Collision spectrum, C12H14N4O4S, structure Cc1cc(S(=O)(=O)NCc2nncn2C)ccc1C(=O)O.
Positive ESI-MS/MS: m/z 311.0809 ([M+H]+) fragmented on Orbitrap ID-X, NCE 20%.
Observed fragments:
strong (>30%): 229.1083 311.0808 [C12H15N4O4S+]
medium (5-30%): 96.0554 [C4H6N3+] 111.0664 [C4H7N4+] 146.0599 282.0544 293.0703 [C12H13N4O3S+]
weak (<5%): 84.0555 [C3H6N3+] 135.0441 [C8H7O2+] 199.0059 [C8H7O4S+]
